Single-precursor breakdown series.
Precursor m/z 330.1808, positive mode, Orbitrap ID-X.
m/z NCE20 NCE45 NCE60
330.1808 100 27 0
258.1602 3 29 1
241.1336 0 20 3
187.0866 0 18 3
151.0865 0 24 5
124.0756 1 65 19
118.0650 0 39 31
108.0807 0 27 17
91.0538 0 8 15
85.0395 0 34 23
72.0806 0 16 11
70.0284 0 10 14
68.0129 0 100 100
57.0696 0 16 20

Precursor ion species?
[M+H]+
Fragmentation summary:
258.1602 C15H20N3O+; 241.1336 C15H17N2O+; 187.0866 C11H11N2O+; 151.0865 C8H11N2O+; 91.0538 C7H7+; 72.0806 C4H10N+; 57.0696 C4H9+
Identify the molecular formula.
C18H23N3O3
Structure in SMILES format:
CCCCNc1cc(=O)n(-c2ccccc2C)nc1C(=O)OCC
